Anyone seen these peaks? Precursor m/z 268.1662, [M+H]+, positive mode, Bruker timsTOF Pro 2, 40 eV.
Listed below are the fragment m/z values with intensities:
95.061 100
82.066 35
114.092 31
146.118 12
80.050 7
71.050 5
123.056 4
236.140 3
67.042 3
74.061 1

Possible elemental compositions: C13H21N3O3 (+2.4 ppm), C11H26NO4P (-3.8 ppm), C8H22ClN7O (+5.6 ppm), C13H24ClF2N (+8.9 ppm); 10 CHNOPSFCl formulas within 10 ppm
Which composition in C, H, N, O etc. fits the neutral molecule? C13H21N3O3
Precursor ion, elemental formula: C13H22N3O3+
Which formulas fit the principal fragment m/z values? 114.092 C6H12NO+; 95.061 C5H7N2+; 82.066 C5H8N+
Which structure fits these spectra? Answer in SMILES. COCC1CC(OC)CN1C(=O)Cc1ccn(C)n1
